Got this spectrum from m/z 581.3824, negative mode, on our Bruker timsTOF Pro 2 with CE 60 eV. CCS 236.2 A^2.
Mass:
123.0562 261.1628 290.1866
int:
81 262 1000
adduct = [2M-H]-
formula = C16H25N3O2
fragments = 290.1866 C16H24N3O2-; 261.1628 C15H21N2O2-; 123.0562 C6H7N2O-
smiles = NCC(C(=O)NCc1cncc(O)c1)C1CCCCCC1
name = 3-amino-2-cycloheptyl-N-[(5-hydroxypyridin-3-yl)methyl]propanamide
